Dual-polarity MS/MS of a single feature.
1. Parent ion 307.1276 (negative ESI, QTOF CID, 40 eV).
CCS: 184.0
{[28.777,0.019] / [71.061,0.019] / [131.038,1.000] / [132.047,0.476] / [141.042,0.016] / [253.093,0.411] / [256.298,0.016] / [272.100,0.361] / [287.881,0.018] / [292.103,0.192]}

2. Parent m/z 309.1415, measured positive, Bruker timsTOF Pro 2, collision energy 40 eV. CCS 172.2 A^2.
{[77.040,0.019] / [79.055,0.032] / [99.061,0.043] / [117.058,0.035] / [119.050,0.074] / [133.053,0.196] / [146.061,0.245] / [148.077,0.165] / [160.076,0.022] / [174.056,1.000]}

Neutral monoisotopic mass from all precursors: 308.1349 from 307.1276 as [M-H]-, 308.1342 from 309.1415 as [M+H]+.
What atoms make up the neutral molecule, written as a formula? C16H18F2N2O2
Fragmentation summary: from the [M+H]+ precursor, 174.056 C10H8NO2+, 117.058 C8H7N+, 99.061 C6H8F+
In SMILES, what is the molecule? COc1ccc2[nH]c(C(=O)NCC3CCCC3(F)F)cc2c1
